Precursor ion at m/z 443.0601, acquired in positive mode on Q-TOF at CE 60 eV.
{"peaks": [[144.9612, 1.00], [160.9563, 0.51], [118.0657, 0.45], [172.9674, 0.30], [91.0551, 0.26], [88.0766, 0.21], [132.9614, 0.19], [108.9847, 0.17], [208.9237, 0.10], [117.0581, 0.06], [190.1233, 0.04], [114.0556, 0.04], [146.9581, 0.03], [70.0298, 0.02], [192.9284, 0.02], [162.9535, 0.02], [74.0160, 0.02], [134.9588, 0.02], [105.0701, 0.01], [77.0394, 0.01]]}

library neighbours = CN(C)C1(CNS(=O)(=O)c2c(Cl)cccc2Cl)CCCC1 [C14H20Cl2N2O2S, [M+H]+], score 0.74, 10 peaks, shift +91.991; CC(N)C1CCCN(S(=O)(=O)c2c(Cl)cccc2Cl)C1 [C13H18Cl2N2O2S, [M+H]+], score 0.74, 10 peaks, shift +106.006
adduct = [M+H]+
neutral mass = 442.0521
formula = C19H20Cl2N2O4S
fragments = 208.9237 C6H3Cl2O2S+, 190.1233 C12H16NO+, 144.9612 C6H3Cl2+, 118.0657 C8H8N+, 117.0581 C8H7N+, 108.9847 C6H2Cl+, 91.0551 C7H7+, 88.0766 C4H10NO+
smiles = O=C(C(Cc1ccccc1)NS(=O)(=O)c1c(Cl)cccc1Cl)N1CCOCC1
name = 2,6-dichloro-N-[1-(morpholin-4-yl)-1-oxo-3-phenylpropan-2-yl]benzene-1-sulfonamide
